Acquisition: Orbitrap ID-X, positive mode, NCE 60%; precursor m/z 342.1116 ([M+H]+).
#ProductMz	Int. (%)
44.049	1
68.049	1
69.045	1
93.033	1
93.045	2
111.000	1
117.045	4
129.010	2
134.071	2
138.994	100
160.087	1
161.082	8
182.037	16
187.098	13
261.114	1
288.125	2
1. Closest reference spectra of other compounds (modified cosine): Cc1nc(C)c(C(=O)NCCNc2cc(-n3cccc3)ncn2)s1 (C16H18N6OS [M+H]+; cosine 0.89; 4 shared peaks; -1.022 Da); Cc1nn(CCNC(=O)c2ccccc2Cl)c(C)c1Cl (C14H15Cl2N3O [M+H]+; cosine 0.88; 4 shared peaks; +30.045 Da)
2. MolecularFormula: C17H16ClN5O
3. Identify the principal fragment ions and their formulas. 187.098 C10H11N4+; 182.037 C9H9ClNO+; 161.082 C8H9N4+; 138.994 C7H4ClO+
4. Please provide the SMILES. O=C(NCCNc1cc(-n2cccc2)ncn1)c1ccccc1Cl
